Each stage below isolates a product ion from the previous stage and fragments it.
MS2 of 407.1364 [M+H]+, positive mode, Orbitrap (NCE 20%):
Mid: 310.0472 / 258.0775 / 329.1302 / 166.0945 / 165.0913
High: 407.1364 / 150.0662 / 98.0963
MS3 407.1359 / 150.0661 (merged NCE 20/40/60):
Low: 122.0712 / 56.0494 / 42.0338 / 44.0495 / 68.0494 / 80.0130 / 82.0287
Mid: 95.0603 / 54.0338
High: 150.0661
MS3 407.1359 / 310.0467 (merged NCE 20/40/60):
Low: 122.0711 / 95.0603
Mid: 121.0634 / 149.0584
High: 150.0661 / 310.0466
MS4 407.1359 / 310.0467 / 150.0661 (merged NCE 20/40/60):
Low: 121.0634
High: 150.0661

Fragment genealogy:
C16H22F3N4O3S+, minus C9H14F3NO2S gives C7H8N3O+
1. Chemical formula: C16H21F3N4O3S
2. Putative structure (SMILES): Cc1cn2nc(OCC3CCN(S(=O)(=O)CCC(F)(F)F)CC3)ccc2n1
